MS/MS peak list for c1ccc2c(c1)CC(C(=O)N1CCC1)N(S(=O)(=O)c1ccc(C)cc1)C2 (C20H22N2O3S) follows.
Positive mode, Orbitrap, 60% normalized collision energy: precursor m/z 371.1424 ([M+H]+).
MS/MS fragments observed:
large:
91.054	109.065	119.060	130.065
medium:
155.016	65.038
small:
132.081	58.065
